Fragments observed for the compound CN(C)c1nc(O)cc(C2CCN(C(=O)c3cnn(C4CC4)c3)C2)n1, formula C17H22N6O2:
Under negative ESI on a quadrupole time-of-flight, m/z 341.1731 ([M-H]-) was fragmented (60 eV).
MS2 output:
ProductMz	Relative intensity (%)	label
92.0504	4	C6H6N-
107.0631	4	C6H7N2-
109.0405	2	C5H5N2O-
119.0243	3	C6H3N2O-
121.0391	4	C6H5N2O-
133.0405	7	C7H5N2O-
135.0557	10	C7H7N2O-
148.0556	3
151.0763	7
164.0830	100	C8H10N3O-
178.0988	25	C9H12N3O-
188.0831	4	C10H10N3O-
189.0780	3	C9H9N4O-
190.0969	5	C10H12N3O-
205.1091	4	C10H13N4O-
207.1285	16
CCS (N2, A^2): 186.5
